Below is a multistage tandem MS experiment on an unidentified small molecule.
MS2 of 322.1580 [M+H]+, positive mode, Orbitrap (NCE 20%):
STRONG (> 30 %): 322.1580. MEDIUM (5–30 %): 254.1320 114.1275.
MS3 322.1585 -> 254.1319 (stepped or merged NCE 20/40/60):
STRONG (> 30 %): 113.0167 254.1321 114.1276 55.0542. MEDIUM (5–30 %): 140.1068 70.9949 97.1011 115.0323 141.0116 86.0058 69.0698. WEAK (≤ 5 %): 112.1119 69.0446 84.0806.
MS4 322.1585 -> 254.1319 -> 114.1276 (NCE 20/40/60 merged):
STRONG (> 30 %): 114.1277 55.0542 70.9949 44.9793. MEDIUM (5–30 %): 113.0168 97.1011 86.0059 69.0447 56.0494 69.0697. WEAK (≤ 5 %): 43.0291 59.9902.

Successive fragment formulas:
C16H24N3O2S+ -(C4H4O)-> C12H20N3OS+ -(C5H4N2OS)-> C7H16N+
From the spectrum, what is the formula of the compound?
C16H23N3O2S
Assigned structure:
CCC1CCCCN1C(=O)Cc1csc(NC(=O)C2CC2)n1
